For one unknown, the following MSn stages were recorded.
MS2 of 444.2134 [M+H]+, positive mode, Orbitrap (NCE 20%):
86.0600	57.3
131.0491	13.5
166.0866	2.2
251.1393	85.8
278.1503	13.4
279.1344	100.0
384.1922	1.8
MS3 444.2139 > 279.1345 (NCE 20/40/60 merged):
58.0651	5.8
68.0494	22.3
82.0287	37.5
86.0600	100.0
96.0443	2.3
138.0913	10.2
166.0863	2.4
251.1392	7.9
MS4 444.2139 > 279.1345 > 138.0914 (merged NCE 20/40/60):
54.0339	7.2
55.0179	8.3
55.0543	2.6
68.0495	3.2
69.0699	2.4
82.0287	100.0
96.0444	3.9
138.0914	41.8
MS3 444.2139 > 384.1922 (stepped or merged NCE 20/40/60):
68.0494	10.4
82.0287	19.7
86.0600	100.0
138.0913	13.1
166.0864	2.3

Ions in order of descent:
C23H30N3O6+ -(C9H11NO2)-> C14H19N2O4+ -(C6H7NO3)-> C8H12NO+
C23H30N3O6+ -(C2H4O2)-> C21H26N3O4+
Question: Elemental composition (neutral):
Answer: C23H29N3O6
Question: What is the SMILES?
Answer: Cc1cc(C(C(=O)N2CC(O)CC2C(=O)NC(CC(=O)O)c2ccccc2)C(C)C)on1
Question: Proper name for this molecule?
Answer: VHL Ligand 8
